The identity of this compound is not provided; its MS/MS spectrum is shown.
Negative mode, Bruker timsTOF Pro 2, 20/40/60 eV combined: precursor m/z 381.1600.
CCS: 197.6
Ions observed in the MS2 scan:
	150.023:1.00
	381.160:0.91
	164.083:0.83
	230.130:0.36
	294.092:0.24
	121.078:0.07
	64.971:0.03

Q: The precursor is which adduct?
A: [M-H]-
Q: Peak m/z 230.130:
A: C13H16N3O-
Q: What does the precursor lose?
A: C4H9NO (morpholine) to 294.092
Q: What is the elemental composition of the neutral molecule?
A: C17H26N4O4S
Q: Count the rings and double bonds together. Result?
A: 7
Q: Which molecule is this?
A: 3-[3-(morpholine-4-sulfonyl)piperidine-1-carbonyl]-4,5,6,7-tetrahydro-2H-indazole
Q: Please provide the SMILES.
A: N1(C(=O)c2[nH]nc3c2CCCC3)CCCC(S(=O)(=O)N2CCOCC2)C1
